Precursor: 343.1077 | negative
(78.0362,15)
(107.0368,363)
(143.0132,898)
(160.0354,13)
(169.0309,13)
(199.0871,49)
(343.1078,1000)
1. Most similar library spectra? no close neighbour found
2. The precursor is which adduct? [M-H]-
3. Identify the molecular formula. C16H17ClN6O
4. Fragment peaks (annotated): 199.0871 C12H11N2O-; 143.0132 C4H4ClN4-; 107.0368 C4H3N4-
5. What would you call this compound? (4R,5S)-4-[(6-amino-5-chloropyrimidin-4-yl)amino]-1-cyclopropyl-5-(pyridin-3-yl)pyrrolidin-2-one
6. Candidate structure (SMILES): Nc1ncnc(NC2CC(=O)N(C3CC3)C2c2cccnc2)c1Cl
7. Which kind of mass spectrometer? Bruker timsTOF Pro 2
8. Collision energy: 20/40/60 eV combined
9. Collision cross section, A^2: 179.5
